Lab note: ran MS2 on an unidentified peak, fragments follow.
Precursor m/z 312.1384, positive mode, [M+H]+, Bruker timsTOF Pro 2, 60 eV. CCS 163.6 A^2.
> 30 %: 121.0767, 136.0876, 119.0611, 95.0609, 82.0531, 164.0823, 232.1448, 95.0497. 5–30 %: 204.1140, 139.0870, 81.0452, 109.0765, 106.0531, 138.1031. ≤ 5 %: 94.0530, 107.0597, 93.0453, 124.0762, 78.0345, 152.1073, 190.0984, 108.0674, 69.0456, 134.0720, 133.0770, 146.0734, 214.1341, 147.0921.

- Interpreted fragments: 232.1448 C13H18N3O+; 164.0823 C8H10N3O+; 136.0876 C7H10N3+; 121.0767 C7H9N2+; 119.0611 C7H7N2+; 95.0609 C5H7N2+; 95.0497 C6H7O+; 82.0531 C4H6N2+
- What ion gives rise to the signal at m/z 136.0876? C7H10N3+
- MolecularFormula: C14H21N3O3S
- Key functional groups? amide; imidazole
- Compound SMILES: CS(=O)(=O)C1(C(=O)NC2CCc3nccn3C2)CCCC1
